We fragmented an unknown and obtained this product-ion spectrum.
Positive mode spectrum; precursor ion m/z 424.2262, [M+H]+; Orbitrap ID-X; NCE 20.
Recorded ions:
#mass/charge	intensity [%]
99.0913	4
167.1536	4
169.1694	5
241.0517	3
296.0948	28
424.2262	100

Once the [M+H]+ adduct is accounted for, M = 424.2262 - 1.0073 = 423.2189 Da.
Elemental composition C24H30ClN5 (-0.1 ppm, RDBE 12), picked from 47 formulas within 5 ppm.
Annotated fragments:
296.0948 C17H15ClN3+, loss of C7H16N2
169.1694 C10H21N2+, loss of C14H10ClN3
167.1536 C10H19N2+, loss of C14H12ClN3
99.0913 C5H11N2+, loss of C19H20ClN3
Proposed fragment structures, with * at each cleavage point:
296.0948 *CCCNc1nc(-c2ccc(Cl)cc2)nc2ccccc12
169.1694 *CCCN1CCN(CCC)CC1
167.1536 *CCCN1CCN(CCC)CC1
The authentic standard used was 2-(4-chlorophenyl)-N-[3-(4-propylpiperazin-1-yl)propyl]quinazolin-4-amine, C24H30ClN5, SMILES CCCN1CCN(CCCNc2nc(-c3ccc(Cl)cc3)nc3ccccc23)CC1.
